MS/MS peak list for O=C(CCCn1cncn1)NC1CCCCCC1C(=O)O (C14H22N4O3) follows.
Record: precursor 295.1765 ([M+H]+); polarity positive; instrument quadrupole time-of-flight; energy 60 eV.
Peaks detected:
mz,intensity,formula
112.040,16,C5H6NO2+
95.087,100,C7H11+
93.071,16,C7H9+
86.061,33,C4H8NO+
77.039,6,C6H5+
70.030,6,C3H4NO+
69.994,14,
67.056,6,C5H7+
